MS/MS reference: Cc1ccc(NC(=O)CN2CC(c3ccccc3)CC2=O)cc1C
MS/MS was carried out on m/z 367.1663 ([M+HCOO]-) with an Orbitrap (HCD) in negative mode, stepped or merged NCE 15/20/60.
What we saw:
44.998: 33, 61.988: 23, 120.081: 15 [C8H10N-], 177.102: 52 [C10H13N2O-], 321.161: 100 [C20H21N2O2-]
